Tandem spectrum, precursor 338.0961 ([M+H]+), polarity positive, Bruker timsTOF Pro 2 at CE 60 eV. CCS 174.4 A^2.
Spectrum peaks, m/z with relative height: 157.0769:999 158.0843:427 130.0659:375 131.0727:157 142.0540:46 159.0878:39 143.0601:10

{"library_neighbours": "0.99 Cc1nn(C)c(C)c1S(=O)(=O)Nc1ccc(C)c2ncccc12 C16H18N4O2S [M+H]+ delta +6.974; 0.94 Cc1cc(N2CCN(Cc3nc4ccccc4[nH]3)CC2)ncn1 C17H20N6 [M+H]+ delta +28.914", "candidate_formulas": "C9H17FN7O2PS (+0.6 ppm), C18H15N3O2S (+1.0 ppm), C9H19Cl2F2N5O2 (+1.3 ppm), C9H14F2N7O3P (+7.2 ppm), C10H22ClF2N3OS2 (+8.1 ppm); 84 CHNOPSFCl formulas within 10 ppm", "formula": "C18H15N3O2S", "precursor_ion": "C18H16N3O2S+", "fragments": "158.0843 C10H10N2+; 157.0769 C10H9N2+; 130.0659 C9H8N+", "smiles": "Cc1ccc(NS(=O)(=O)c2ccc(CC#N)cc2)c2cccnc12"}
